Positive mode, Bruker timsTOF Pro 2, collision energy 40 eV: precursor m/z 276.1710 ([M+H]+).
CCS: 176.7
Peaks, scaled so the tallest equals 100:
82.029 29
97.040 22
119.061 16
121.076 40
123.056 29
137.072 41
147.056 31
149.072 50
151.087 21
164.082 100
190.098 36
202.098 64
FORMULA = C15H21N3O2
SMILES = C1CC1c1ncc(C(=O)NC2CCOC(C)(C)C2)cn1
NAME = 2-cyclopropyl-N-(2,2-dimethyloxan-4-yl)pyrimidine-5-carboxamide
